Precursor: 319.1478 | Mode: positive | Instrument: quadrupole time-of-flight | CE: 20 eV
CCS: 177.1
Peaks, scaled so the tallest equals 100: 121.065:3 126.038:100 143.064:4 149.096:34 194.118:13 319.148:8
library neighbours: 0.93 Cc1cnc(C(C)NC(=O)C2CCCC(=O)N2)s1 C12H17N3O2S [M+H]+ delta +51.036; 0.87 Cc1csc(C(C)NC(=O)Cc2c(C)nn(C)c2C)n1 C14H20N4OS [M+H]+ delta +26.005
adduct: [M+H]+
formula: C17H22N2O2S
precursor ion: C17H23N2O2S+
fragments: 194.118 C11H16NO2+, 149.096 C10H13O+, 143.064 C6H11N2S+, 126.038 C6H8NS+
groups: amide, methoxy, benzene ring, thiazole
smiles: CCC(C(=O)NC(C)(C)c1nccs1)c1ccc(OC)cc1
name: 2-(4-methoxyphenyl)-N-[2-(1,3-thiazol-2-yl)propan-2-yl]butanamide
